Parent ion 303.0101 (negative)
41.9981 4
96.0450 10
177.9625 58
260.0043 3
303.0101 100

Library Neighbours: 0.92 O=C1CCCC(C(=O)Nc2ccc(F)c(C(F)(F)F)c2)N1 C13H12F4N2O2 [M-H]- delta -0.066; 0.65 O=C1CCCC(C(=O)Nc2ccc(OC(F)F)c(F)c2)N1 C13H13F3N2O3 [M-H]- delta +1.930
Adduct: [M-H]-
Candidate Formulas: C9H7F2N4O4P (+0.3 ppm), C7H10F2N2O7S (-1.0 ppm), C12H11Cl2FN2O2 (-2.6 ppm), C12H9N4O2PS (-3.3 ppm); 38 CHNOPSFCl formulas within 5 ppm
Formula: C12H11Cl2FN2O2
Fragments: 177.9625 C6H3Cl2FN-; 96.0450 C5H6NO-; 41.9981 CNO-
Diagnostic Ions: 41.9981 = cyanate
Groups: amide; lactam; benzene ring; aryl fluoride; aryl chloride
Smiles: O=C1CCCC(C(=O)Nc2cc(Cl)c(F)c(Cl)c2)N1
Instrument: Orbitrap ID-X
Collision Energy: stepped or merged NCE 20/45/60
